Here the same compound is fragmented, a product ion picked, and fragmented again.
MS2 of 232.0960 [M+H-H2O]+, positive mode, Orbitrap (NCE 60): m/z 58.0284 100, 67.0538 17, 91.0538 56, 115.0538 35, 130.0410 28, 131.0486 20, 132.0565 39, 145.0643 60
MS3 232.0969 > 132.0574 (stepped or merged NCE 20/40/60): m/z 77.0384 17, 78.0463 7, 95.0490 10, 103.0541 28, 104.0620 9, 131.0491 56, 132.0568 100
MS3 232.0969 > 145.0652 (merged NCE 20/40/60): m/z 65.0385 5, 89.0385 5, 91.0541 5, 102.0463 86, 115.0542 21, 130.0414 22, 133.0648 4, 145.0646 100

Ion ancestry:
C13H14NO3+ -(C4H6NO2)-> C9H8O+
C13H14NO3+ -(C3H5NO2)-> C10H9O+
FORMULA	C13H15NO4
SMILES	c1(OC)ccc(C2C(C(=O)O)CC(=O)N2C)cc1
NAME	2-(4-methoxyphenyl)-1-methyl-5-oxopyrrolidine-3-carboxylic acid
